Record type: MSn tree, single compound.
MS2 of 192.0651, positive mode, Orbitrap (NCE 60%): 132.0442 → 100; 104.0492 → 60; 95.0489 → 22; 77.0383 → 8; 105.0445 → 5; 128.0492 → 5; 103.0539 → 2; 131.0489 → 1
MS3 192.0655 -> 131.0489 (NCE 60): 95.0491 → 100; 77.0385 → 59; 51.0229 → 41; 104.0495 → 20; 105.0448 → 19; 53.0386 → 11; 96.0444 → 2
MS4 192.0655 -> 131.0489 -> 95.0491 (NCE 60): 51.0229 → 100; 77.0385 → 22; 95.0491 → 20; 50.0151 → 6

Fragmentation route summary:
C10H10NO3+ -(CH3NO2)-> C9H7O+ -(C3)-> C6H7O+
{"adduct": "[M+H]+", "formula": "C10H9NO3", "smiles": "O=C(O)CC1NC(=O)c2ccccc21"}
